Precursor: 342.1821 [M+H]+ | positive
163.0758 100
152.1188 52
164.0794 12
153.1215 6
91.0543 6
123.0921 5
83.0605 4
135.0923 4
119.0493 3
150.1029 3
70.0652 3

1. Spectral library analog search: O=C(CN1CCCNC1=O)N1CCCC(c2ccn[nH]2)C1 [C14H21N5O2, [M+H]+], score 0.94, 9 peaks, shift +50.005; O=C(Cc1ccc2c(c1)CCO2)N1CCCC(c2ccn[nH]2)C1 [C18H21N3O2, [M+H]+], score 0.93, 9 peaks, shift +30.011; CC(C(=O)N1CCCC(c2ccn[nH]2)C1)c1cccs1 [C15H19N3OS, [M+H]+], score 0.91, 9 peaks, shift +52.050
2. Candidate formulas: C12H29ClN5O2P (+0.2 ppm), C19H23N3O3 (+2.6 ppm), C9H21F6N7 (-4.2 ppm), C11H27N5O5S (+4.5 ppm), C17H22F3N3O (+9.8 ppm); 41 CHNOPSFCl formulas within 10 ppm
3. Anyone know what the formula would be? C19H23N3O3
4. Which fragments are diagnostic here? 91.0543 = benzyl/tropylium
5. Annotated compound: 2-(2,3-dihydro-1,4-benzodioxin-6-yl)-1-[3-(1H-pyrazol-5-yl)piperidin-1-yl]propan-1-one
6. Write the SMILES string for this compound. CC(C(=O)N1CCCC(c2ccn[nH]2)C1)c1ccc2c(c1)OCCO2
7. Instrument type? Bruker timsTOF Pro 2
8. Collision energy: 40 eV
9. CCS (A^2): 182.3
